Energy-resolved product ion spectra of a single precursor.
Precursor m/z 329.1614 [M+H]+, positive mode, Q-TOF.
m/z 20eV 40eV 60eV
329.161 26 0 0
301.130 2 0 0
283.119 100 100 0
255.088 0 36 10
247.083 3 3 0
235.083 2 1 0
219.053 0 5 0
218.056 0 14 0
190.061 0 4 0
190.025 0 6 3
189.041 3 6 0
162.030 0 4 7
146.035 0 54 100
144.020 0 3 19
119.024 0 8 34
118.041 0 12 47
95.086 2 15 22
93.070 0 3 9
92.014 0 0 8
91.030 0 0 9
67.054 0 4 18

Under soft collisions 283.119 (C15H15N4O2+) leads; under hard collisions 146.035 (C7H4N3O+) leads.
Formula: C17H20N4O3
Smiles: CCOC(=O)c1cnn2c(C(=O)N3CCC4(CCC4)C3)ccnc12
Name: ethyl 7-{6-azaspiro[3.4]octane-6-carbonyl}pyrazolo[1,5-a]pyrimidine-3-carboxylate
